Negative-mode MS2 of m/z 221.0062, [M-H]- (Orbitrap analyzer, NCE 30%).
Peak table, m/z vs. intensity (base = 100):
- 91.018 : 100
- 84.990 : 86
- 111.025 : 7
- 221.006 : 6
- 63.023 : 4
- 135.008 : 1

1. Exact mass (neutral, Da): 222.0140
2. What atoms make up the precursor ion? C8H4F3O4-
3. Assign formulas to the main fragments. 91.018 C6H3O-; 84.990 CF3O-; 63.023 C5H3-
4. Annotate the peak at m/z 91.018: C6H3O-
5. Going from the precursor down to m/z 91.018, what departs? C2HF3O3
6. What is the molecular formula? C8H5F3O4
7. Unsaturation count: 5
8. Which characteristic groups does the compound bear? carboxylic acid; phenol; benzene ring; trifluoromethyl
9. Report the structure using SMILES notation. O=C(O)c1cc(O)cc(OC(F)(F)F)c1
10. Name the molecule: 3-hydroxy-5-(trifluoromethoxy)benzoic acid
